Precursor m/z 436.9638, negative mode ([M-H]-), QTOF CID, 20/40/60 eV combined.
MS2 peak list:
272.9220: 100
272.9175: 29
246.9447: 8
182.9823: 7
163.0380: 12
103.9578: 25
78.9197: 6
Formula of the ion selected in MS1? C17H14BrN2O3S2-. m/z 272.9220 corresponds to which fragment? C9H6BrO3S-. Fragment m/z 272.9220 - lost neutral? C8H8N2S. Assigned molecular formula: C17H15BrN2O3S2. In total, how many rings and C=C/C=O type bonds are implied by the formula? 11. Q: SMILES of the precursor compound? Cc1cccc2sc(NC(=O)CS(=O)(=O)Cc3cccc(Br)c3)nc12.
